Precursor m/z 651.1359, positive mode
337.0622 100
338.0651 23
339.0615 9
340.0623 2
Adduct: [2M+Na]+
Formula: C16H14N2O3S
Instrument: Bruker timsTOF Pro 2
Collision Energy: 40 eV
Ccs: 240.5
